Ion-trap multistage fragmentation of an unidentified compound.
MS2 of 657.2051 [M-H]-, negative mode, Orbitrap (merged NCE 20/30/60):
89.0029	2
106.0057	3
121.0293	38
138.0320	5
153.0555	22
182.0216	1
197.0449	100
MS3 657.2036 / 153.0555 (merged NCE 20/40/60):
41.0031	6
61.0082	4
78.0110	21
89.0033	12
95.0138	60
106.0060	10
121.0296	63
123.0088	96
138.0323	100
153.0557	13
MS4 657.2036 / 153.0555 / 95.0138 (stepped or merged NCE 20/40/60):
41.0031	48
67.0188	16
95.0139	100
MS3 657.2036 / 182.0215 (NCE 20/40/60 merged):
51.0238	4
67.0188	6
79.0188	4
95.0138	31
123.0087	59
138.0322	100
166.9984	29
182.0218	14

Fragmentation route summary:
C29H37O17-, minus C21H28O14 gives C8H9O3-, minus C3H6O gives C5H3O2-
C29H37O17-, minus C21H31O12 gives C8H6O5-
1. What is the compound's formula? C29H38O17
2. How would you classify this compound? Phenylpropanoids and polyketides > Tannins > Hydrolyzable tannins
3. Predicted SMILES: COc1cc(C(=O)OCC2(O)COC(OCC3OC(Oc4c(OC)cc(CO)cc4OC)C(O)C(O)C3O)C2O)cc(OC)c1O
